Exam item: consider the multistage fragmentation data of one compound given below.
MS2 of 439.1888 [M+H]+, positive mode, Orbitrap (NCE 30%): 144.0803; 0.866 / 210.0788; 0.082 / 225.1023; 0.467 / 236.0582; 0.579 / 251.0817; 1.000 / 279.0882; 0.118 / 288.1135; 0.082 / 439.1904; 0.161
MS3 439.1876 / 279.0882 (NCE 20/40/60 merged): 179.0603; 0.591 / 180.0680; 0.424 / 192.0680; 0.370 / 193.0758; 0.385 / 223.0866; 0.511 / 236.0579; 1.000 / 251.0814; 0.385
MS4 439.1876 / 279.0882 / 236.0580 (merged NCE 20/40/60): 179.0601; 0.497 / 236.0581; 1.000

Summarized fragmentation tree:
C25H23N6O2+, minus C10H12N2 gives C15H11N4O2+, minus CH3N2 gives C14H8N2O2+
{"formula": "C25H22N6O2", "smiles": "COc1ccccc1-n1nnc(C(=O)NCCc2c[nH]c3ccccc23)c1-c1ccccn1"}
